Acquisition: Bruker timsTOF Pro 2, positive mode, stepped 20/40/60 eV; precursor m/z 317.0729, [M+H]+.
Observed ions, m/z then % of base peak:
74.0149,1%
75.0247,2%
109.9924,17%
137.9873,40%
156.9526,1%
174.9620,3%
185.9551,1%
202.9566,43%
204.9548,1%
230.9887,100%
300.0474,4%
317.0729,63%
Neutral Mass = 316.0648
Precursor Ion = C13H18ClN2O3S+
Fragments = 230.9887 C9H8ClO3S+, 202.9566 C7H4ClO3S+, 137.9873 C7H3ClO+
Formula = C13H17ClN2O3S
Smiles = C1CC(N)CN1C(=O)c1cc(S(=O)(=O)CC)ccc1Cl
